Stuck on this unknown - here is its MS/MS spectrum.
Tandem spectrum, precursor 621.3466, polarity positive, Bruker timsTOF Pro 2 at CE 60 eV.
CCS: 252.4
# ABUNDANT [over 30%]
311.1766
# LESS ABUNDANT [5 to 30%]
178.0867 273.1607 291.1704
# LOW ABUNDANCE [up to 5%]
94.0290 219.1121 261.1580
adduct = [2M+H]+
formula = C16H23FN2O3
smiles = CC(C)Cc1cc(C(=O)N2CCCC(F)(CO)C2)cc(O)n1
